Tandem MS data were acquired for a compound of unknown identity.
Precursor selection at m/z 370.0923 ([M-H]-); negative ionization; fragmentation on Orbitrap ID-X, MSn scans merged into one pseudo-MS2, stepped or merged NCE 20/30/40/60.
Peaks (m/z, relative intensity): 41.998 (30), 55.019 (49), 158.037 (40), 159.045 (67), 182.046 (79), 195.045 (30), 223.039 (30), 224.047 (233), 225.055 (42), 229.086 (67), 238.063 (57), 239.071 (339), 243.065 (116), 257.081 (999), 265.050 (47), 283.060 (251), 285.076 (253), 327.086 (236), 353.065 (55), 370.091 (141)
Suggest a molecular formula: C19H17NO7
Anyone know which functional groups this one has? amide; ketone; phenol; alcohol; benzene ring
2D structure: NC(=O)C1=C(O)C2(O)C(=O)C3=C(O)c4c(O)cccc4CC3CC2CC1=O
Chemical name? Incyclinide
